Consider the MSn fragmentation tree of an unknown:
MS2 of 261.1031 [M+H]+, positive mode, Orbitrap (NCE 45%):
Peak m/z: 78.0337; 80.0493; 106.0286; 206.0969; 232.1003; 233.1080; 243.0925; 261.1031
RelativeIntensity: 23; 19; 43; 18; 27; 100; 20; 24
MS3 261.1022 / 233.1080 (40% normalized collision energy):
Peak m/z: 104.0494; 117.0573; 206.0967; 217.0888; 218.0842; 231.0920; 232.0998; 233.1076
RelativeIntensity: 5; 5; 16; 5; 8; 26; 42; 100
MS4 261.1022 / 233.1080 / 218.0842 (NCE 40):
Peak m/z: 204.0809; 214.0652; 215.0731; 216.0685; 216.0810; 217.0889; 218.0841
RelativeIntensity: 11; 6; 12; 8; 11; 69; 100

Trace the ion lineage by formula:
C17H13N2O+, minus CO gives C16H13N2+, minus CH3 gives C15H10N2+
Q: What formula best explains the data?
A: C17H12N2O
Q: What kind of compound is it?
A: Organoheterocyclic compounds / Quinolines and derivatives
Q: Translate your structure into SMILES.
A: c1cc(C=CC(=O)c2ccncc2)nc2ccccc12
